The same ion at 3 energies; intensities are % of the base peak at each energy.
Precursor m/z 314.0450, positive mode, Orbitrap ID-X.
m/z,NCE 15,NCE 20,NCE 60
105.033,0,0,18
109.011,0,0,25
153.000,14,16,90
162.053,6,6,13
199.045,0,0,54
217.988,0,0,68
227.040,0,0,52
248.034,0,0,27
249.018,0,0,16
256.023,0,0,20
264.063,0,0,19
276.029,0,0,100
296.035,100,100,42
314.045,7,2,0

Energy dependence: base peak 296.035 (C14H9F3NOS+) at low CE -> 276.029 (C14H8F2NOS+) at high CE.
Adduct	[M+H]+
Formula	C14H10F3NO2S
Smiles	Nc1cc(C(F)(F)F)ccc1Sc1ccccc1C(=O)O
